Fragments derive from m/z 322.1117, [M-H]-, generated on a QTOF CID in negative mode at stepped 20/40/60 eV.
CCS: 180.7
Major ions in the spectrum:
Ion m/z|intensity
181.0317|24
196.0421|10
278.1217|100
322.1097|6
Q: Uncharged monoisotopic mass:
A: 323.1191
Q: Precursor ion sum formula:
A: C16H20NO4S-
Q: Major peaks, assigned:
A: 278.1217 C15H20NO2S-; 196.0421 C9H10NO2S-; 181.0317 C9H9O2S-
Q: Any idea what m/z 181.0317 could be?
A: C9H9O2S-
Q: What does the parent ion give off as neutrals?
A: CO2 (carbon dioxide) to 278.1217
Q: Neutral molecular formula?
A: C16H21NO4S
Q: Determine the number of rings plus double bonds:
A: 7
Q: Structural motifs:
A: carboxylic acid, sulfonamide, benzene ring, piperidine
Q: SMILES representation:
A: O=C(O)CC1CCCCN1S(=O)(=O)c1ccc2c(c1)CCC2
